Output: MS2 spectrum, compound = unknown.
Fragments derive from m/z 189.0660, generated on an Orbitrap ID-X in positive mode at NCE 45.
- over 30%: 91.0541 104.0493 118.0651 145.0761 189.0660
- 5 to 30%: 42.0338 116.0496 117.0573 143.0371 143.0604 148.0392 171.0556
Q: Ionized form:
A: [M+H]+
Q: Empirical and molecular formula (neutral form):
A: C10H8N2O2
Q: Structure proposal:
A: O=C(O)c1ccc(-n2ccnc2)cc1
Q: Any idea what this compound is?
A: 4-(1H-Imidazol-1-yl)benzoic acid
